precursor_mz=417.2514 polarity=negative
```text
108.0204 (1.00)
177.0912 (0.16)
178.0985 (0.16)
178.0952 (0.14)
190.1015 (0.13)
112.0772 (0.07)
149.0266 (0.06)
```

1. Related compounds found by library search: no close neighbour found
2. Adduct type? [M+HCOO]-
3. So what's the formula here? C21H32N4O2
4. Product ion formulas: 178.0985 C9H12N3O-, 112.0772 C6H10NO-, 108.0204 C4H2N3O-
5. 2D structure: O=C(CC1CCC1)Nc1cnn(CC2CCCCN2C(=O)CC2CCC2)c1
6. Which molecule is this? 2-cyclobutyl-N-(1-{[1-(2-cyclobutylacetyl)piperidin-2-yl]methyl}-1H-pyrazol-4-yl)acetamide
7. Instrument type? Bruker timsTOF Pro 2
8. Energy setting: 60 eV
9. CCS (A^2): 209.1
